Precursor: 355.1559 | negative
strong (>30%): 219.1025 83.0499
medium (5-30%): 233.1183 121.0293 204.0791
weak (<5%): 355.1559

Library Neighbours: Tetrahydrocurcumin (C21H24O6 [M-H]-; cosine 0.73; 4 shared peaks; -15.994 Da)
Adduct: [M-H]-
Formula: C21H24O5
Fragments: 233.1183 C14H17O3-; 219.1025 C13H15O3-; 204.0791 C12H12O3-; 121.0293 C7H5O2-; 83.0499 C5H7O-
Class: Diarylheptanoids
Np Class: Shikimates and Phenylpropanoids / Diarylheptanoids
Smiles: COc1cc(CCC=CC(=O)CCc2ccc(O)c(OC)c2)ccc1O
Name: Gingerenone A
Main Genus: Zingiber
Instrument: Orbitrap ID-X
Collision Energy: NCE 30%
